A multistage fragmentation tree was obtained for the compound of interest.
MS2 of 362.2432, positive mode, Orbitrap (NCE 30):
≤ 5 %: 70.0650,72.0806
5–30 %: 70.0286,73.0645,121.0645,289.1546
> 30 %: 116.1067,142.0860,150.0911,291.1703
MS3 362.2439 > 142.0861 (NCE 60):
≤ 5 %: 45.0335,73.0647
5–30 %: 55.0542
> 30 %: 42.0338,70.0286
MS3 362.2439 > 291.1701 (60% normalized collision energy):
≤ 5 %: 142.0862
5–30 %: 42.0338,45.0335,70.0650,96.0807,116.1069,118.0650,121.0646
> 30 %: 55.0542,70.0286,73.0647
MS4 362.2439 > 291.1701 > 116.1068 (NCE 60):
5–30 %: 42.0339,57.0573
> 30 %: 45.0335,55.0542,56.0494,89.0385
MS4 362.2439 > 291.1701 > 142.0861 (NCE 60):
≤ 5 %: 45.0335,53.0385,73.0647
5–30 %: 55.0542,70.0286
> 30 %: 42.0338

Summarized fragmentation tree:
C20H32N3O3+ -(C13H20N2O)-> C7H12NO2+
C20H32N3O3+ -(C4H9N)-> C16H23N2O3+ -(C10H9NO2)-> C6H14NO+
C20H32N3O3+ -(C4H9N)-> C16H23N2O3+ -(C9H11NO)-> C7H12NO2+
1. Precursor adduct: [M+H]+
2. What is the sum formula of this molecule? C20H31N3O3
3. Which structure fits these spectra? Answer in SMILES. COc1ccc(C(CNC(=O)N2CCOC(C)(C)C2)N2CCCC2)cc1
